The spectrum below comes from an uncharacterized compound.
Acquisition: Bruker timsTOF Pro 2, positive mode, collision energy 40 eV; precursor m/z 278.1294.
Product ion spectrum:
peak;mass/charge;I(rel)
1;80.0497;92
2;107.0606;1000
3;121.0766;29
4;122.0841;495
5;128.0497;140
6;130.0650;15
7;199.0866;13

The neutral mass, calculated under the [M+H]+ assumption, is 278.1294 - 1.0073 = 277.1221 Da.
Taking C17H15N3O from the 18 candidates at 10 ppm (+2.2 ppm error, RDBE 12).
Identify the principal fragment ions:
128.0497 C9H6N+, loss of C8H10N2O
122.0841 C7H10N2+, loss of C10H6NO
107.0606 C6H7N2+, loss of C11H9NO
80.0497 C5H6N+, loss of C12H10N2O
Structural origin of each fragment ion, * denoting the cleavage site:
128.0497 *c1nccc2ccccc12
122.0841 *N(C)Cc1ccncc1
107.0606 *N(*)Cc1ccncc1
80.0497 *c1ccncc1
Compound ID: N-methyl-N-[(pyridin-4-yl)methyl]isoquinoline-1-carboxamide; molecular formula C17H15N3O; SMILES CN(Cc1ccncc1)C(=O)c1nccc2ccccc12
